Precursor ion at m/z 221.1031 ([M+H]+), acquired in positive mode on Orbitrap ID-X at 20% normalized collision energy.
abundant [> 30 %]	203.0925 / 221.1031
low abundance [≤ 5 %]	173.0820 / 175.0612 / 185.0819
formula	C10H12N4O2
name	3-(1-ethyl-1H-pyrazol-4-yl)-1-methyl-1H-pyrazole-4-carboxylic acid
smiles	CCn1cc(-c2nn(C)cc2C(=O)O)cn1
